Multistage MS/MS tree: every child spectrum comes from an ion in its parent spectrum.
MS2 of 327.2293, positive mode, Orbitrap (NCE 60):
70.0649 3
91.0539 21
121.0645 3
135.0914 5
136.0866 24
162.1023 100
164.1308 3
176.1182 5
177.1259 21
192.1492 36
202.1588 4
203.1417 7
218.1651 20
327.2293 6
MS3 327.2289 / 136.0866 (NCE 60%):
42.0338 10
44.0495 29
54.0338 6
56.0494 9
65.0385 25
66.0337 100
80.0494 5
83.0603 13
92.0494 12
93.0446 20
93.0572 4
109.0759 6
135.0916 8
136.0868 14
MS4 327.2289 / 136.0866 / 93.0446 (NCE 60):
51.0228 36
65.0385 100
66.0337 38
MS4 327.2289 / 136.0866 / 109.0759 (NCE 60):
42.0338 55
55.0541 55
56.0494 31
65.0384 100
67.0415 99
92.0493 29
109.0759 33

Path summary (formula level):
C18H27N6+, minus C11H17N3 gives C7H10N3+, minus C2H5N gives C5H5N2+
C18H27N6+, minus C11H17N3 gives C7H10N3+, minus CHN gives C6H9N2+
{"adduct": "[M+H]+", "formula": "C18H26N6", "smiles": "Cc1nc(N2CCN(c3ncncc3C)CC2)cc(C(C)(C)C)n1"}
